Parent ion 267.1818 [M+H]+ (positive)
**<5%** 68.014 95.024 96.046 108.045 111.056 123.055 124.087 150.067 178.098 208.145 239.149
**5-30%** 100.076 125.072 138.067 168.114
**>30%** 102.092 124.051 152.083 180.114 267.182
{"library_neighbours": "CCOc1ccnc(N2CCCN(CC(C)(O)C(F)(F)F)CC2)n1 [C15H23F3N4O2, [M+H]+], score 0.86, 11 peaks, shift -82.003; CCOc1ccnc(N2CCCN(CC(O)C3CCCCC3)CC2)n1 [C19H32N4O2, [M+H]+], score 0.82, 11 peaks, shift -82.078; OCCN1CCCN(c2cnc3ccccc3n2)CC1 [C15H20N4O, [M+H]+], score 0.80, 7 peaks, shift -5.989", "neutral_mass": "266.1743", "formula": "C13H22N4O2", "smiles": "CCOc1cc(N2CCCN(CCO)CC2)ncn1", "instrument": "Bruker timsTOF Pro 2", "collision_energy": "20/40/60 eV combined", "ccs": "161.4"}
